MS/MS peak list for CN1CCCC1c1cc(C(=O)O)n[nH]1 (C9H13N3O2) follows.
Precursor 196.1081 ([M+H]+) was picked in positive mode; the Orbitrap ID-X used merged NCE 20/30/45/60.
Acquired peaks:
<peaks>
44.0493/5 C2H6N+
53.0019/5
65.0382/22 C5H5+
84.0805/31 C5H10N+
91.0539/21
147.0552/35 C8H7N2O+
165.0658/41 C8H9N2O2+
178.0975/18 C9H12N3O+
196.1079/100 C9H14N3O2+
</peaks>
